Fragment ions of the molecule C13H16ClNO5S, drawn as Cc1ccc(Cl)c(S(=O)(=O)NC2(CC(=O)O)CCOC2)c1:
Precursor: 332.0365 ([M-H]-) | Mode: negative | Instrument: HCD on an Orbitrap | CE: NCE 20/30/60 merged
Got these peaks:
strong (>30%): 203.9887
medium (5-30%): 77.9651 104.0503 140.0271 332.0360
